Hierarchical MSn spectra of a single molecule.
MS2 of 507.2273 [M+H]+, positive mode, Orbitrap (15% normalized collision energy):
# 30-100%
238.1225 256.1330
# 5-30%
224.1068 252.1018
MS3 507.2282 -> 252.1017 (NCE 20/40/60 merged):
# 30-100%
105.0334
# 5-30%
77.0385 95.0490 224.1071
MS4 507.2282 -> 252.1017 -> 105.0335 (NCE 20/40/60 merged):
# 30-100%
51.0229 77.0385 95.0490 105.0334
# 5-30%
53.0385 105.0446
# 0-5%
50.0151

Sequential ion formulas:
C32H31N2O4+ -(C16H17NO2)-> C16H14NO2+ -(C9H9NO)-> C7H5O+
Formula: C32H30N2O4
Smiles: c1ccccc1CC(COC(=O)C(Cc1ccccc1)NC(=O)c1ccccc1)NC(=O)c1ccccc1
Name: Asperphenamate
Reported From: Penicillium spathulatum, Begonia nantoensis and 3 more
